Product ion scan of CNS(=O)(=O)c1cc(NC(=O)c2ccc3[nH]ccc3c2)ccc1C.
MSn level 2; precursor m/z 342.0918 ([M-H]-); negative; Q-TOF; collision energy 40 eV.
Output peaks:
93.998 | 12 CH4NO2S-
115.043 | 8 C8H5N-
116.051 | 100 C8H6N-
161.071 | 4 C9H9N2O-
169.021 | 4 C7H7NO2S-
199.055 | 15 C8H11N2O2S-
225.034 | 4
248.096 | 32 C16H12N2O-
342.093 | 6 C17H16N3O3S-
CCS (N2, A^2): 178.9
